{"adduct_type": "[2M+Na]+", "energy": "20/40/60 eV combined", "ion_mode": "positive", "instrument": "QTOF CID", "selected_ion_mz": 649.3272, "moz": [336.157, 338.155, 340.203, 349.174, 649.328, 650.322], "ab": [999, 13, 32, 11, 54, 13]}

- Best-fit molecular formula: C19H23NO3
- Index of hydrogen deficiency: 9
